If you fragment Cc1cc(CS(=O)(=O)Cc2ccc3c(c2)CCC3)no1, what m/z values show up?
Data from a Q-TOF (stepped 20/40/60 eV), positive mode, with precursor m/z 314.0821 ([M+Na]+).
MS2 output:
[91.055,30]; [93.032,3]; [115.055,10]; [116.062,18]; [120.042,6]; [129.071,9]; [131.086,100]; [184.004,12]; [314.083,59]
Collision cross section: 247.0
